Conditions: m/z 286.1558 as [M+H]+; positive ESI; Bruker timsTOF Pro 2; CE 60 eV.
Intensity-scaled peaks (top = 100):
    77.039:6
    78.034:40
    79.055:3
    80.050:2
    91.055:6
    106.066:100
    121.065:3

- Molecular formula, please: C16H19N3O2
- Assigned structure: COc1cccc(CNC(=O)NC(C)c2ccccn2)c1
